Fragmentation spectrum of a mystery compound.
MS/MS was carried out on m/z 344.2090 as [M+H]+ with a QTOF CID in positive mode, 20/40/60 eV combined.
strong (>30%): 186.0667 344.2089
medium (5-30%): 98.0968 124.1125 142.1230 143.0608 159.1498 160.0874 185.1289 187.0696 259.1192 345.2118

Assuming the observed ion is [M+H]+, M is 344.2090 - 1.0073 = 343.2017 Da.
Considering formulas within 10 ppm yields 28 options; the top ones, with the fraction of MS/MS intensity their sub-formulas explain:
C15H26FN5O3 -0.7 ppm, 34%
C9H27FN9O2P +2.3 ppm, 75%
C18H25N5O2 +2.6 ppm, 88%
C13H26ClN9 +5.1 ppm, 54%
The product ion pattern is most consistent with C18H25N5O2 (mass error +2.6 ppm, RDBE 9).
Explained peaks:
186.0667 C10H8N3O+, loss of C8H18N2O
185.1289 C9H17N2O2+, loss of C9H9N3
159.1498 C8H19N2O+, loss of C10H7N3O
142.1230 C8H16NO+, loss of C10H10N4O
98.0968 C6H12N+, loss of C12H14N4O2
These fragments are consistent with 1-[2-hydroxy-3-(piperidin-1-yl)propyl]-3-(1-phenyl-1H-pyrazol-3-yl)urea, C18H25N5O2 (O=C(NCC(O)CN1CCCCC1)Nc1ccn(-c2ccccc2)n1).
